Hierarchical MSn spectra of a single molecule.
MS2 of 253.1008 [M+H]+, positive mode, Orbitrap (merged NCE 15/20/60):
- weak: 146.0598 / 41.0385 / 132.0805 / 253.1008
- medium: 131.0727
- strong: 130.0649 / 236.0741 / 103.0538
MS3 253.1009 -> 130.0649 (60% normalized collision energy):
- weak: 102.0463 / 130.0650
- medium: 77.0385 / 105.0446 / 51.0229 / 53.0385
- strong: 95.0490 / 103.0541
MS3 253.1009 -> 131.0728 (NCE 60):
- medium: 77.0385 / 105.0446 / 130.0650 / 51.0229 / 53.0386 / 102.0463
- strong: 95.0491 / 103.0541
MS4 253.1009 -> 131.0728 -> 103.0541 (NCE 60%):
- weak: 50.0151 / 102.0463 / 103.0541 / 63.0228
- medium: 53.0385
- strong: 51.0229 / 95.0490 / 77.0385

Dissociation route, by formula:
C12H17N2O2S+ -(C3H9NO2S)-> C9H8N+
C12H17N2O2S+ -(C3H8NO2S)-> C9H9N+ -(CH2N)-> C8H7+
{"formula": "C12H16N2O2S", "smiles": "NC1c2ccccc2CC1NS(=O)(=O)C1CC1"}
